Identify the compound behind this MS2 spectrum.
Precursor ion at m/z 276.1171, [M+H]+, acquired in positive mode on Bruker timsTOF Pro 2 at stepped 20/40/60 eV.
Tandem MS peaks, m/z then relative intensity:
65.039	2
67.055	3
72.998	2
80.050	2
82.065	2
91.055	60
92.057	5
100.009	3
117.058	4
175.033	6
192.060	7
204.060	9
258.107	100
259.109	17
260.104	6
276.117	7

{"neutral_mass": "275.1092", "precursor_ion": "C14H18N3OS+", "formula": "C14H17N3OS", "rdbe": "8", "groups": "alcohol; aniline nitrogen; benzene ring", "name": "2-[(5-benzyl-1,3,4-thiadiazol-2-yl)amino]-1-cyclopropylethan-1-ol", "smiles": "OC(CNc1nnc(Cc2ccccc2)s1)C1CC1"}
